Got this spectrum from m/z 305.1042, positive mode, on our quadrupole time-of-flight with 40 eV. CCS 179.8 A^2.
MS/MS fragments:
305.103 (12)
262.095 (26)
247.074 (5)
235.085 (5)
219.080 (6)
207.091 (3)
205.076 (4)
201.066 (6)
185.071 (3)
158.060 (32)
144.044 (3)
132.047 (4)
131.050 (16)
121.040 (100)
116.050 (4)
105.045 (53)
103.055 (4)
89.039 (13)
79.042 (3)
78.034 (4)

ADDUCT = [M+H]+
FRAGMENTS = 158.060 C10H8NO+; 144.044 C9H6NO+; 116.050 C8H6N+; 79.042 C5H5N+; 78.034 C5H4N+
FORMULA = C17H12N4O2
GROUPS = benzene ring, pyridine
SMILES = n1oc(-c2cc3ccccc3c(=O)n2C)nc1-c1cccnc1
